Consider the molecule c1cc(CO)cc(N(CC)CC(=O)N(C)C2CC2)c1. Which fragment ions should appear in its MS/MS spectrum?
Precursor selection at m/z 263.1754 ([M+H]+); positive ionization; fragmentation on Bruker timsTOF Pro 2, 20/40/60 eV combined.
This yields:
m=77.039 h=0.043 = C6H5+ | m=79.054 h=0.035 = C6H7+ | m=89.039 h=0.079 = C7H5+ | m=91.055 h=0.074 = C7H7+ | m=106.065 h=0.138 = C7H8N+ | m=118.066 h=0.074 = C8H8N+ | m=119.073 h=0.040 = C8H9N+ | m=134.097 h=0.022 = C9H12N+ | m=136.076 h=0.291 = C8H10NO+ | m=147.105 h=0.041 = C10H13N+ | m=164.108 h=1.000 = C10H14NO+ | m=245.165 h=0.020 = C15H21N2O+ | m=263.176 h=0.066 = C15H23N2O2+
CCS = 165.0
